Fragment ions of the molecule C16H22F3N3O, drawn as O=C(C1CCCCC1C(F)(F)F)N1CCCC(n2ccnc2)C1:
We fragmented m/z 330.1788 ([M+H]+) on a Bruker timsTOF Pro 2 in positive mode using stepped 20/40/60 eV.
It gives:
**S [> 30 %]** 84.081,262.142,330.179
**M [5–30 %]** 111.061,131.067,151.073
**W [≤ 5 %]** 91.054,109.045,242.135
CCS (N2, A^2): 170.4
